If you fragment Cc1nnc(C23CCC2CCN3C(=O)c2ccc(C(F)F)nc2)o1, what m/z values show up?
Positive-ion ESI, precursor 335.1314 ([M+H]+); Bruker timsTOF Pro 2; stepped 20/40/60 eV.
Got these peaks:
m/z 101.0205: 8; m/z 108.0248: 11; m/z 121.0765: 12; m/z 128.0310: 82; m/z 151.0870: 13; m/z 156.0261: 100; m/z 162.1031: 14; m/z 163.0873: 23; m/z 251.0994: 16; m/z 293.1213: 23;
m/z 335.1319: 78
Ion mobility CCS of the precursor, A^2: 179.6
